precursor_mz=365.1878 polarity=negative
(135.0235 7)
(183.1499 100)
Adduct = [M+HCOO]-
Candidate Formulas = C18H25FN2O2 (-1.3 ppm), C15H26F2N2O3 (-4.8 ppm), C16H30FO3P (-6.4 ppm); 19 CHNOPSFCl formulas within 10 ppm
Formula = C18H25FN2O2
Fragments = 183.1499 C10H19N2O-
Rdbe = 7
Name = N-({1-[2-(3-fluorophenyl)acetyl]piperidin-3-yl}methyl)-2-methylpropanamide
Smiles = CC(C)C(=O)NCC1CCCN(C(=O)Cc2cccc(F)c2)C1
Instrument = Bruker timsTOF Pro 2
Collision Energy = 40 eV
Ccs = 186.6
